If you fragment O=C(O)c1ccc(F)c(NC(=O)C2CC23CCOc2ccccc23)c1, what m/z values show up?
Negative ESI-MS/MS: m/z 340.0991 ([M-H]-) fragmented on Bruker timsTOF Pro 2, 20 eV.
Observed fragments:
S (over 30%) | 110.0404 [C6H5FN-]	296.1080 [C18H15FNO2-]	340.0986 [C19H15FNO4-]
M (5 to 30%) | 185.0611 [C12H9O2-]	276.1033 [C18H14NO2-]	320.0928 [C19H14NO4-]
W (up to 5%) | 118.0291 [C7H4NO-]	154.0302 [C10H4NO-]	157.0667	159.0827	169.0658 [C12H9O-]
CCS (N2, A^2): 180.2
